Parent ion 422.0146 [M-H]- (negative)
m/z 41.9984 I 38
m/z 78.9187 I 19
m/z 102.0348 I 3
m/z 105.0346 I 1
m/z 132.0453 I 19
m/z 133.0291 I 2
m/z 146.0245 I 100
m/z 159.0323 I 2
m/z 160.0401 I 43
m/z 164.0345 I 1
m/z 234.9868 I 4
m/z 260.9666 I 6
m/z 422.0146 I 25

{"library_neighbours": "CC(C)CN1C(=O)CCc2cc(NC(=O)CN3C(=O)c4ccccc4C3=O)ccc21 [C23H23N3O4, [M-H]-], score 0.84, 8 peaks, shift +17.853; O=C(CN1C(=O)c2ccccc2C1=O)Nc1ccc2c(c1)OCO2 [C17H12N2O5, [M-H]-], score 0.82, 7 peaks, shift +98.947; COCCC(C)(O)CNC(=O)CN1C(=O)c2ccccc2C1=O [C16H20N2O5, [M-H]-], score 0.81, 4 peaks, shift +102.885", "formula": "C20H14BrN3O3", "fragments": "260.9666 C11H6BrN2O-; 234.9868 C10H8BrN2-; 160.0401 C9H6NO2-; 146.0245 C8H4NO2-; 132.0453 C8H6NO-; 78.9187 Br-; 41.9984 CNO-", "diagnostic_ions": "78.9187 = bromide; 41.9984 = cyanate", "groups": "amide; imide; benzene ring; pyridine; aryl bromide", "smiles": "c1cccc2c1C(=O)N(CC(=O)Nc1cc(C)nc3ccc(Br)cc13)C2=O", "instrument": "Orbitrap ID-X, MSn scans merged into one pseudo-MS2", "collision_energy": "merged NCE 20/40/45/60"}
